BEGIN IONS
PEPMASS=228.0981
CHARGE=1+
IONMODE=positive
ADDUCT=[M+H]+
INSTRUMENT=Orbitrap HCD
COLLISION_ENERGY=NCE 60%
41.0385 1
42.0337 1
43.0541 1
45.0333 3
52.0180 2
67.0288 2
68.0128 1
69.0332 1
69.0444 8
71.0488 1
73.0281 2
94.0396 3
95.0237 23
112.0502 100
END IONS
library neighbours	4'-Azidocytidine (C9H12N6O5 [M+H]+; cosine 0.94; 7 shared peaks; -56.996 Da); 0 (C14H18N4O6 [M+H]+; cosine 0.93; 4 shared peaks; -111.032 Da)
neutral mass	227.0906
candidate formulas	C9H13N3O4 (+1.0 ppm), C9H19ClFNS (-1.1 ppm), C7H15F2N3OS (+1.9 ppm), C6H14FN3O5 (-4.1 ppm), C10H9N7 (-4.9 ppm)
formula	C9H13N3O4
rdbe	5
class	Pyrimidine nucleosides / Pyrimidine 2-deoxyribonucleosides
groups	alcohol; pyrimidine
smiles	Nc1ccn(C2CC(O)C(CO)O2)c(=O)n1
